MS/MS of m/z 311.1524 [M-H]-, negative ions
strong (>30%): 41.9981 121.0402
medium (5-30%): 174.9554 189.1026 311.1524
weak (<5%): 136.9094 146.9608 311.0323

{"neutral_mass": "312.1586", "candidate_formulas": "C10H20N10S (+1.2 ppm), C15H25N2O3P (-1.9 ppm), C16H25ClN2O2 (-2.5 ppm), C8H22FN8O2P (+3.0 ppm), C17H20N4O2 (+3.4 ppm); 15 CHNOPSFCl formulas within 5 ppm", "formula": "C17H20N4O2", "diagnostic_ions": "41.9981 = cyanate", "smiles": "CCN(CC)c1ccc(C=NNC(=O)c2ccncc2)c(O)c1", "instrument": "Orbitrap ID-X", "collision_energy": "NCE 30"}
